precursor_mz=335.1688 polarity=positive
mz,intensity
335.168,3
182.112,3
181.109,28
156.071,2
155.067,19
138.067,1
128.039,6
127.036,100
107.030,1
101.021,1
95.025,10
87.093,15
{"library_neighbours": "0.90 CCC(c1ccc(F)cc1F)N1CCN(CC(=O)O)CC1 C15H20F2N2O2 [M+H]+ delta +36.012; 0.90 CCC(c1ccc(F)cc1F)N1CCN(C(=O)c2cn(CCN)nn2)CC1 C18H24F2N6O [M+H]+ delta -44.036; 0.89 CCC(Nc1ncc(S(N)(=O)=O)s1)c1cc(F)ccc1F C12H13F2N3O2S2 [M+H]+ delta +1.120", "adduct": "[M+H]+", "candidate_formulas": "C9H22ClF3N8 (+2.2 ppm), C17H20F2N4O (+3.0 ppm), C19H26O3S (+3.8 ppm), C11H22F4N4O3 (-3.8 ppm); 36 CHNOPSFCl formulas within 10 ppm", "formula": "C17H20F2N4O", "smiles": "CCC(c1ccc(F)cc1F)N1CCN(C(=O)c2cn[nH]c2)CC1", "name": "1-[1-(2,4-difluorophenyl)propyl]-4-(1H-pyrazole-4-carbonyl)piperazine", "instrument": "Bruker timsTOF Pro 2", "collision_energy": "stepped 20/40/60 eV", "ccs": "181.1"}
